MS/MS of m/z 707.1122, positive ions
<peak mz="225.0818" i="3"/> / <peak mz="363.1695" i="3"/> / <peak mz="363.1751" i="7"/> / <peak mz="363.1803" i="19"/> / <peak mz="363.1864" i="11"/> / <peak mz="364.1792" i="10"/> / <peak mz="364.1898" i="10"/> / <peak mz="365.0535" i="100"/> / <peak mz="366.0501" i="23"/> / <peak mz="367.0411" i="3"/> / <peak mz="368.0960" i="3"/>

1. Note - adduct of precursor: [2M+Na]+
2. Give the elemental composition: C13H15FN4O2S2
3. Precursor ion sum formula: C26H30F2N8NaO4S4+
4. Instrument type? Bruker timsTOF Pro 2
5. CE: 20 eV
